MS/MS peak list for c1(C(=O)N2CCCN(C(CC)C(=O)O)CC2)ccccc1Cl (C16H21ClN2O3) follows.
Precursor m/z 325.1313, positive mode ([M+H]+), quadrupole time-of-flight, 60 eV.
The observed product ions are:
74.016 4
75.023 9
111.000 96
138.996 100
